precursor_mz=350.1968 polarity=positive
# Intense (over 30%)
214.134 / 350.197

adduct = [M+H]+
neutral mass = 349.1903
formula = C20H23N5O
precursor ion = C20H24N5O+
fragments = 214.134 C13H16N3+
rdbe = 12
smiles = c1ccc2[nH]c(N3CCC(COc4ccc(C5CC5)nn4)CC3)nc2c1
instrument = Orbitrap ID-X
collision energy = NCE 20%
